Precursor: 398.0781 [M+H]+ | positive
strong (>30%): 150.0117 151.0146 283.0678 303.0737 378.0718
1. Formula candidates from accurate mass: C17H14F3N3O3S (+0.1 ppm), C18H18F2NO3PS (-1.2 ppm), C14H13ClFN7O4 (+1.7 ppm), C11H19N5O7S2 (-4.4 ppm); 100 CHNOPSFCl formulas within 5 ppm
2. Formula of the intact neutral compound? C17H14F3N3O3S
3. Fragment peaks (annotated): 378.0718 C17H14F2N3O3S+; 303.0737 C16H10F3N2O+; 283.0678 C16H9F2N2O+
4. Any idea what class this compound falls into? Azoles / Pyrazoles
5. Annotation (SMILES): c1cc(-n2nc(C(F)F)cc2-c2ccc(OC)c(F)c2)ccc1S(N)(=O)=O
6. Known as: Deracoxib
7. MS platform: Orbitrap ID-X
8. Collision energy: NCE 45%
